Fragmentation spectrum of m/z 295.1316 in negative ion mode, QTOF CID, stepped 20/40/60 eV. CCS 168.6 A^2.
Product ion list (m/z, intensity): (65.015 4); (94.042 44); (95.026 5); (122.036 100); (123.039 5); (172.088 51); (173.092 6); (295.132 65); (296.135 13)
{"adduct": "[M-H]-", "neutral_mass": "296.1386", "candidate_formulas": "C15H16N6O (+1.1 ppm), C14H26ClFOS (+4.0 ppm), C20H18F2 (+4.1 ppm); 29 CHNOPSFCl formulas within 10 ppm", "formula": "C15H16N6O", "fragments": "172.088 C10H10N3-; 122.036 C5H4N3O-; 95.026 C4H3N2O-; 94.042 C4H4N3-; 65.015 C3HN2-", "smiles": "Cc1ccccc1-n1nccc1NC(=O)CCc1nnc[nH]1"}
